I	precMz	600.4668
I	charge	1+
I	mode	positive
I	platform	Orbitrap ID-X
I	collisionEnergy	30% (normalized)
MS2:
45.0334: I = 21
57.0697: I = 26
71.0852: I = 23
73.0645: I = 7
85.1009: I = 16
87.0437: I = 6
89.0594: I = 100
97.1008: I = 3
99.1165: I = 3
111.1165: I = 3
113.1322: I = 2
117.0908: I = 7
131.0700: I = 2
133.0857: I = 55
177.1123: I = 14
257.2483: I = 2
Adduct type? [M+NH4]+
Which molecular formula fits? C30H62O10
What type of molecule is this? Organooxygen compounds / Ethers
Give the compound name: Polidocanol
Which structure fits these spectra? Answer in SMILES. CCCCCCCCCCCCOCCOCCOCCOCCOCCOCCOCCOCCOCCO
